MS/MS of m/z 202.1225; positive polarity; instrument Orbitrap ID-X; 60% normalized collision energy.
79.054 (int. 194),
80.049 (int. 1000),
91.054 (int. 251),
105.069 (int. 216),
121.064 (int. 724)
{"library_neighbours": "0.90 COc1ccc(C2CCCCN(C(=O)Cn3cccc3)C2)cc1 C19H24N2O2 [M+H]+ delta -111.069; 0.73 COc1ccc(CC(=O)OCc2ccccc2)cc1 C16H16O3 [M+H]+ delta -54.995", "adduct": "[M+H-H2O]+", "formula": "C13H17NO2", "precursor_ion": "C13H16NO+", "smiles": "c1cc(OC)ccc1C(=O)C1CCNCC1", "name": "(4-methoxyphenyl)(piperidin-4-yl)methanone"}
